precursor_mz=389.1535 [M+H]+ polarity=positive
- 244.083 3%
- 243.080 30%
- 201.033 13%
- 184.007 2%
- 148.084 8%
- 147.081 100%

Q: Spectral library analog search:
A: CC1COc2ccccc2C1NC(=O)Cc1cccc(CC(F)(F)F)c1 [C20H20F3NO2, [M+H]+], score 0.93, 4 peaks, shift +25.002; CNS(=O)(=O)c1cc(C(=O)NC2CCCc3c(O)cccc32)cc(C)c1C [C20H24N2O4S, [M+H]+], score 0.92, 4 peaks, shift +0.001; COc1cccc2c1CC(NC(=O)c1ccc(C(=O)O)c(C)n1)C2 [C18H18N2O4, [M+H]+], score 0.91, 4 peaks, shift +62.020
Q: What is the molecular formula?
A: C20H24N2O4S
Q: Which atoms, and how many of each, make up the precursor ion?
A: C20H25N2O4S+
Q: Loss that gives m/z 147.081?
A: C10H14N2O3S
Q: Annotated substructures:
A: amide, phenol, sulfonamide, benzene ring
Q: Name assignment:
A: N-(5-hydroxy-1,2,3,4-tetrahydronaphthalen-1-yl)-3-[(propan-2-yl)sulfamoyl]benzamide
Q: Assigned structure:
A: CC(C)NS(=O)(=O)c1cccc(C(=O)NC2CCCc3c(O)cccc32)c1
Q: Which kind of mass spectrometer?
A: Bruker timsTOF Pro 2
Q: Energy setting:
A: 20 eV
Q: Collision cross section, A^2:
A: 200.2
